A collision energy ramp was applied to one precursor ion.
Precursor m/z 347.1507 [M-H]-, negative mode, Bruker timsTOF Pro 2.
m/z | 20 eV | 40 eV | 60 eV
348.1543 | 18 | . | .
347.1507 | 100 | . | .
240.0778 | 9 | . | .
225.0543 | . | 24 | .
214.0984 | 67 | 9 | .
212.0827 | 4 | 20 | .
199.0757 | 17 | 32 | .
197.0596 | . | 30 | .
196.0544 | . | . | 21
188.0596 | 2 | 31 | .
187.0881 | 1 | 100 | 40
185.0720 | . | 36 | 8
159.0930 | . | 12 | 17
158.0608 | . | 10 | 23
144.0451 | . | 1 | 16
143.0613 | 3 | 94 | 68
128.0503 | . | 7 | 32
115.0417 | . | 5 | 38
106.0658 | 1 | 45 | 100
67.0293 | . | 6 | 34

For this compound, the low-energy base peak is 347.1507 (C20H19N4O2-) and the high-energy base peak is 106.0658 (C7H8N-).
1. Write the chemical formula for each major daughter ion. 225.0543 C12H7N3O2-; 214.0984 C12H12N3O-; 212.0827 C12H10N3O-; 188.0596 C10H8N2O2-; 187.0881 C11H11N2O-; 185.0720 C11H9N2O-; 159.0930 C10H11N2-; 158.0608 C10H8NO-
2. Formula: C20H20N4O2
3. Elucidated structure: Cc1ccc(NC(=O)CN(C)C(=O)c2cccc(-n3cccn3)c2)cc1
